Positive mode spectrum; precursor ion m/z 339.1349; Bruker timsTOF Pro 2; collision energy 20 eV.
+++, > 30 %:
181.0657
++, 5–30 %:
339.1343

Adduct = [M+H]+
Neutral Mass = 338.1267
Candidate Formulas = C14H21F3N2O2S (+0.1 ppm), C12H18N8O2S (+0.8 ppm), C10H20FN6O4P (+2.5 ppm), C19H18N2O4 (+2.9 ppm); 70 CHNOPSFCl formulas within 10 ppm
Formula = C19H18N2O4
Fragments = 181.0657 C13H9O+
Smiles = NC(=O)C1CN(C(=O)C2c3ccccc3Oc3ccccc32)CCO1
Name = 4-(9H-xanthene-9-carbonyl)morpholine-2-carboxamide
